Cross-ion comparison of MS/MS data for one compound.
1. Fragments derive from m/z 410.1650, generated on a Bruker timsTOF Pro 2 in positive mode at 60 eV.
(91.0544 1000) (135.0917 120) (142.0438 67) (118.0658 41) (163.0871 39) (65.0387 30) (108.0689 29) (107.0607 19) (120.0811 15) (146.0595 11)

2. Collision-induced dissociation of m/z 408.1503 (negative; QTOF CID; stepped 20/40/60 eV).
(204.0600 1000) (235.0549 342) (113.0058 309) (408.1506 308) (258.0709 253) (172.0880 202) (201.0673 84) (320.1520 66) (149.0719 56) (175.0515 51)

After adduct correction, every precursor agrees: 409.1577 from 410.1650 as [M+H]+, 409.1576 from 408.1503 as [M-H]-.
FORMULA	C21H23N5O2S
FRAGMENTS	from the [M-H]- precursor, 258.0709 C13H12N3OS-; 235.0549 C11H11N2O2S-; 204.0600 C10H10N3S-; 172.0880 C10H10N3-; 149.0719 C8H9N2O-
SMILES	CC(=O)Nc1ccc(NC(=O)C(C)Sc2nnc(C)n2Cc2ccccc2)cc1
NAME	2-[(4-benzyl-5-methyl-4H-1,2,4-triazol-3-yl)sulfanyl]-N-(4-acetamidophenyl)propanamide
